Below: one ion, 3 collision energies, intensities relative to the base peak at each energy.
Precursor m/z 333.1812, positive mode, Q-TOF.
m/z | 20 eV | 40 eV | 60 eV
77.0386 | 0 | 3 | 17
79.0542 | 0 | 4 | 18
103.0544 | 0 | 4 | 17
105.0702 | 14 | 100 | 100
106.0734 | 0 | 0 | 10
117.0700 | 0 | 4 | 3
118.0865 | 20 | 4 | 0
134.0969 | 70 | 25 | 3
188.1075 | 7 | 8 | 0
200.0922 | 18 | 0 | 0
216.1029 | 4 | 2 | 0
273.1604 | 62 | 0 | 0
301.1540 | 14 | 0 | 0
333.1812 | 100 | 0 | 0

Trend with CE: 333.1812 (C18H25N2O4+) dominant early, 105.0702 (C8H9+) dominant late.
Which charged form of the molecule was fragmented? [M+H]+. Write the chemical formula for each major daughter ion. 301.1540 C17H21N2O3+, 273.1604 C16H21N2O2+, 200.0922 C9H14NO4+, 134.0969 C9H12N+, 118.0865 C5H12NO2+, 105.0702 C8H9+, 103.0544 C8H7+, 79.0542 C6H7+. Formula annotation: C18H24N2O4. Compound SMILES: COC(=O)C(C)(C)NC(=O)C1CC(=O)N(CCc2ccccc2)C1.
